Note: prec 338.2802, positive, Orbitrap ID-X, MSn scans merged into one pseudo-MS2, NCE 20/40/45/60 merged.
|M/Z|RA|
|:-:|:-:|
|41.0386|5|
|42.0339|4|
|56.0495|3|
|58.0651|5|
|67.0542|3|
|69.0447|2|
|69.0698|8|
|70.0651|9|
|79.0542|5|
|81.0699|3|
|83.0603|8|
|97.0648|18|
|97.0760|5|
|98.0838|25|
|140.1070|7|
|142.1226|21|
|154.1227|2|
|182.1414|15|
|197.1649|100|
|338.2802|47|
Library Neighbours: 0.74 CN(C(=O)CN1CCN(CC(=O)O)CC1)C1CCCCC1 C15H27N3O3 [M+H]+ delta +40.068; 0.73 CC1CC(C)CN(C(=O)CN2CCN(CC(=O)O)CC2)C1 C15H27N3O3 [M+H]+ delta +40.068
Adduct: [M+H]+
Candidate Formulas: C19H35N3O2 (0.0 ppm), C12H35N9S (-2.0 ppm), C14H36ClN7 (+2.5 ppm), C16H36FN3O3 (-3.4 ppm), C12H32FN9O (+4.6 ppm)
Formula: C19H35N3O2
Fragments: 197.1649 C11H21N2O+; 142.1226 C8H16NO+; 98.0838 C5H10N2+
Smiles: CC1CCCC(NC(=O)CN2CCN(CCC3CCOC3)CC2)C1
